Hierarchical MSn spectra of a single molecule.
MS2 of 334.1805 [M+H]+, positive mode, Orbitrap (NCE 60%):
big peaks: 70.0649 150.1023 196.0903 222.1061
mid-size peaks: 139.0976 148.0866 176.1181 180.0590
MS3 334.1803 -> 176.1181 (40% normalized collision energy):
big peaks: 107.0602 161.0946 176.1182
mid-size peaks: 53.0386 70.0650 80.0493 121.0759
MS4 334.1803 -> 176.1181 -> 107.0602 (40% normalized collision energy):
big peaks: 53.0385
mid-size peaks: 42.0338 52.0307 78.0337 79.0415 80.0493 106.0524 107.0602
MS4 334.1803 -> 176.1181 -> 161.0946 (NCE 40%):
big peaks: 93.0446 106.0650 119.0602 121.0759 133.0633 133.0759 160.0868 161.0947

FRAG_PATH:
C15H24N7S+ -(C5H10N4S)-> C10H14N3+ -(C4H7N)-> C6H7N2+
C15H24N7S+ -(C5H10N4S)-> C10H14N3+ -(CH3)-> C9H11N3+
FORMULA	C15H23N7S
SMILES	CCc1cc(N2CCN(CCn3nccn3)CC2)nc(SC)n1
